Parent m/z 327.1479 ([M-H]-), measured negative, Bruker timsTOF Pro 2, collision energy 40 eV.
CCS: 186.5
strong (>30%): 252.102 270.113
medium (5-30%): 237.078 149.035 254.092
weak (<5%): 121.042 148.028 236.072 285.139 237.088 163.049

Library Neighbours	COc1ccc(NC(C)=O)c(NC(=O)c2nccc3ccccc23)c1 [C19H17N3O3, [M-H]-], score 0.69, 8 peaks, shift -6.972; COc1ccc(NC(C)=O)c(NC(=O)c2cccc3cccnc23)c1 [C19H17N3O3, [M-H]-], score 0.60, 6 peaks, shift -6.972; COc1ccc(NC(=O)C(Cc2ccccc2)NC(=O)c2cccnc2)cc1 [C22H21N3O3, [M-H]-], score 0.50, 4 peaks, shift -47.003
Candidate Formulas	C15H17FN8 (-2.6 ppm), C17H20N4O3 (+5.0 ppm), C15H30Cl2O3 (-6.2 ppm), C10H17FN10O2 (+9.7 ppm); 43 CHNOPSFCl formulas within 10 ppm
Formula	C17H20N4O3
Fragments	121.042 C6H5N2O-
Smiles	COc1ccc(NC(C)=O)c(NC(=O)c2ccc(N(C)C)nc2)c1
Name	6-(dimethylamino)-N-(2-acetamido-5-methoxyphenyl)pyridine-3-carboxamide
